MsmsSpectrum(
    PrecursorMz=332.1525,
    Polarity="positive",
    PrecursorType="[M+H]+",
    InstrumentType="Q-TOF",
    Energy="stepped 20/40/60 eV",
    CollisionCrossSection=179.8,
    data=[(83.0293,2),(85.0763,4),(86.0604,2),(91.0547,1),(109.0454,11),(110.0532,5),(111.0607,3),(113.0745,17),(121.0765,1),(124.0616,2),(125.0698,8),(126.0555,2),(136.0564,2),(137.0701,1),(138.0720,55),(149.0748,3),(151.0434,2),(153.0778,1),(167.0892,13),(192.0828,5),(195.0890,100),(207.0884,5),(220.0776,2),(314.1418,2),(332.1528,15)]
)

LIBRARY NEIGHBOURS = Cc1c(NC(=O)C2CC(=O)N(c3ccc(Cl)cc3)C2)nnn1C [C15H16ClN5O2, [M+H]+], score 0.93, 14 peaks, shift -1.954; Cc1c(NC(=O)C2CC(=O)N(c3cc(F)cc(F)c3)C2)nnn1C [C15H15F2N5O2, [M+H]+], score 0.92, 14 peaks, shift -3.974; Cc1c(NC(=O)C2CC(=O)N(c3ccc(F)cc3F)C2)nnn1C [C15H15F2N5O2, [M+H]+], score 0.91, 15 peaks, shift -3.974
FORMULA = C16H18FN5O2
DIAGNOSTIC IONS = 109.0454 = fluorobenzyl
NAME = N-(1,5-dimethyl-1H-1,2,3-triazol-4-yl)-1-(4-fluoro-3-methylphenyl)-5-oxopyrrolidine-3-carboxamide
SMILES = Cc1cc(N2CC(C(=O)Nc3nnn(C)c3C)CC2=O)ccc1F
